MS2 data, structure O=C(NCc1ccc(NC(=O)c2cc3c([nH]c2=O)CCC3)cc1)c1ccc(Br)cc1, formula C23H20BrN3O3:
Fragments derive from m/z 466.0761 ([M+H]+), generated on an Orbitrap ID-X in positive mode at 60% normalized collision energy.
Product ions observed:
strong (>30%): 180.065 106.065 [C7H8N+]
medium (5-30%): 162.055 [C9H8NO2+] 152.070
weak (<5%): 79.054 [C6H7+]
